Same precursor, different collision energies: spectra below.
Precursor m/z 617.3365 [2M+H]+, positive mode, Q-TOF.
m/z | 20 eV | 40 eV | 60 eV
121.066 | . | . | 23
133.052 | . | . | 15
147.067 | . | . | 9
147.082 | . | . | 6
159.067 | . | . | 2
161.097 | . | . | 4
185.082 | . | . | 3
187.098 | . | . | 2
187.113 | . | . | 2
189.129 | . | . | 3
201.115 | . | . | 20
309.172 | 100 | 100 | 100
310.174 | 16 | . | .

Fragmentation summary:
309.172 C18H21N4O+; 201.115 C11H13N4+; 133.052 C6H5N4+; 121.066 C8H9O+
Chemical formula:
C18H20N4O
Structure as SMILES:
c1(N2CCC(Cc3ccc(OC)cc3)CC2)cnc(C#N)cn1
